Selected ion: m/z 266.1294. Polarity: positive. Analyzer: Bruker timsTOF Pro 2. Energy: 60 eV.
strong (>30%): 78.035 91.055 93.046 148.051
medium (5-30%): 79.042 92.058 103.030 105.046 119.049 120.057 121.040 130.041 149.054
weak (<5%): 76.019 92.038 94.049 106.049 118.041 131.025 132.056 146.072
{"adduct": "[M+H]+", "formula": "C16H15N3O", "smiles": "O=c1c2ccncc2ncn1CCCc1ccccc1"}
